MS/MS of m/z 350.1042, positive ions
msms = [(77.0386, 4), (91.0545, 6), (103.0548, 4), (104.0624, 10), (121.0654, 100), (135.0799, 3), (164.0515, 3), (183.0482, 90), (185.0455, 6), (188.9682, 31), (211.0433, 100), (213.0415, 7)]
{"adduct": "[M+H]+", "formula": "C15H18F3NO3S", "fragments": "211.0433 C10H11O3S+, 104.0624 C8H8+, 103.0548 C8H7+", "diagnostic_ions": "77.0386 = phenyl", "smiles": "Cc1cc(S(C)(=O)=O)cc(C(=O)N(CC(F)(F)F)C2CC2)c1C", "instrument": "Bruker timsTOF Pro 2", "collision_energy": "40 eV", "ccs": "176.2"}
